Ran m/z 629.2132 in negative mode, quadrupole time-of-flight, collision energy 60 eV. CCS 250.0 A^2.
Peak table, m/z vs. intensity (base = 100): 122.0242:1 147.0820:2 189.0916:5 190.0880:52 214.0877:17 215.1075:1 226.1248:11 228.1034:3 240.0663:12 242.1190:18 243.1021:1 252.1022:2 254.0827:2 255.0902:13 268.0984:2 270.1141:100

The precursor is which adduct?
[2M-H]-
What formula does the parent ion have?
C34H33N2O10-
What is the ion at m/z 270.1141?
C16H16NO3-
Predicted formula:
C17H17NO5
rdbe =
10
List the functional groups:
carboxylic acid, amide, benzene ring, furan
SMILES:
CC1(C)Cc2ccc(C(=O)NCc3ccc(C(=O)O)o3)cc2O1
